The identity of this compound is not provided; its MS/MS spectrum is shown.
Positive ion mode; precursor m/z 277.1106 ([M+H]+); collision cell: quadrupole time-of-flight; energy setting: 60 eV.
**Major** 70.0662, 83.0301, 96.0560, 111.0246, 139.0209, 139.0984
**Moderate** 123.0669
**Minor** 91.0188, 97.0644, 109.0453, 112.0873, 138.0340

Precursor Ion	C13H14FN4O2+
Formula	C13H13FN4O2
Rdbe	9
Name	2-fluoro-6-{8-methyl-5H,6H,7H,8H-[1,2,4]triazolo[4,3-a]pyrazine-7-carbonyl}phenol
Smiles	CC1c2nncn2CCN1C(=O)c1cccc(F)c1O
